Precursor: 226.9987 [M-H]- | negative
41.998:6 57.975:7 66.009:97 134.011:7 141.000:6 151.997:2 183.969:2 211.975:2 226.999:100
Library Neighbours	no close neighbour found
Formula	C5H4N6O3S
Precursor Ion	C5H3N6O3S-
Fragments	134.011 C4N5O-; 41.998 CNO-
Class	Organosulfur compounds > Thioethers > Aryl thioethers
Smiles	CSc1nc2nnc([N+](=O)[O-])c(=O)n2[nH]1
Name	Riamilovir
Instrument	Orbitrap ID-X, MSn scans merged into one pseudo-MS2
Collision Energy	merged NCE 20/30/40/60
